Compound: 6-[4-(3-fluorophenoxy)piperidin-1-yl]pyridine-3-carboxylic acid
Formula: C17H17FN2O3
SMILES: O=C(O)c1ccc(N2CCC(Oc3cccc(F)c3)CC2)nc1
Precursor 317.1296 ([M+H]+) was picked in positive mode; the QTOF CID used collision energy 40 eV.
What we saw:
{"ms2": [[122.024,94],[124.040,35],[131.061,61],[133.041,45],[133.075,45],[150.055,35],[151.051,999],[163.050,101],[165.066,195],[177.067,563],[191.082,90],[205.098,278]]}
Collision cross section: 178.3
